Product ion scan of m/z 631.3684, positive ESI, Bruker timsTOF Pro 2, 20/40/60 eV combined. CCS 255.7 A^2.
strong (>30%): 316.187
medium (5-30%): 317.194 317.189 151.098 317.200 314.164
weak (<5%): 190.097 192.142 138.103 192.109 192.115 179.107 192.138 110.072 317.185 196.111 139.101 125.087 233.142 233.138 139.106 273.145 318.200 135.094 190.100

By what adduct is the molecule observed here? [2M+H]+
Chemical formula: C15H21N7O
Precursor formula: C30H43N14O2+
Does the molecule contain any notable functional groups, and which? amide, tertiary amine, pyrazole
Translate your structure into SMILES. Cc1nnc2n1CC(C(=O)Nc1cc(C3CC3)n(C)n1)N(C)C2
